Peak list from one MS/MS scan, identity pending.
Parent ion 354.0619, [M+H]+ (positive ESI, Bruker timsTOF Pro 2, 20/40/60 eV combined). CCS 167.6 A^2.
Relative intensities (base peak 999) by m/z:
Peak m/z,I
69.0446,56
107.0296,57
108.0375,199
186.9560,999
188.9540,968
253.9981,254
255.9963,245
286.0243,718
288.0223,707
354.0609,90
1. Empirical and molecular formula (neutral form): C15H17BrFN3O
2. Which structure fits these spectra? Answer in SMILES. COC1CC(c2ncc[nH]2)N(Cc2cccc(Br)c2F)C1
